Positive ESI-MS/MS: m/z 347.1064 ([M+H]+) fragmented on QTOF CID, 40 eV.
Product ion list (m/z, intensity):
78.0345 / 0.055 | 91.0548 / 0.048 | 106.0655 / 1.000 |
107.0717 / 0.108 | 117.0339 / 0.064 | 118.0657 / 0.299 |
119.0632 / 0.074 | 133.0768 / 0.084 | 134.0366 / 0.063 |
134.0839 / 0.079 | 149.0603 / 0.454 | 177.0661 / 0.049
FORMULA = C17H18N2O4S
SMILES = COC(=O)c1cc(S(=O)(=O)N2CC(c3ccccn3)C2)ccc1C
